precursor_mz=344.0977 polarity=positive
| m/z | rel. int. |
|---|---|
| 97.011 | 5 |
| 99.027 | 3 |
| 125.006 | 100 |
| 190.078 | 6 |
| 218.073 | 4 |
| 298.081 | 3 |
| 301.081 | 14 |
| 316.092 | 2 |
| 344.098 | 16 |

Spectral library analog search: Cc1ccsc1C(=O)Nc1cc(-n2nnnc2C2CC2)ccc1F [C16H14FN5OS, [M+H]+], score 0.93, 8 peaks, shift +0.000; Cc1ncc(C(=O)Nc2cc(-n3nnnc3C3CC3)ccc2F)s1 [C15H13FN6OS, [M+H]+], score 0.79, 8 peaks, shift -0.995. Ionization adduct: [M+H]+. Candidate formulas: C10H13F4N5O4 (+0.2 ppm), C16H14FN5OS (+0.3 ppm), C17H20Cl2FNO (-0.5 ppm), C15H19ClFN3OS (-5.0 ppm); 81 CHNOPSFCl formulas within 10 ppm. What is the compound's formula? C16H14FN5OS. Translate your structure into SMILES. Cc1ccc(C(=O)Nc2cc(-n3nnnc3C3CC3)ccc2F)s1. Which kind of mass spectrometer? Bruker timsTOF Pro 2. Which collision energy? 20/40/60 eV combined. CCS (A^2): 277.6.
